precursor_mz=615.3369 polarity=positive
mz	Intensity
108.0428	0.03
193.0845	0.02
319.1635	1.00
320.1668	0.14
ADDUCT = [2M+Na]+
FORMULA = C15H24N2O4
PRECURSOR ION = C30H48N4NaO8+
FRAGMENTS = 319.1635 C15H24N2NaO4+
SMILES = Cc1noc(C)c1N(C)C(=O)C(C)(CC(=O)O)CC(C)C
INSTRUMENT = Bruker timsTOF Pro 2
COLLISION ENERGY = stepped 20/40/60 eV
CCS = 247.2
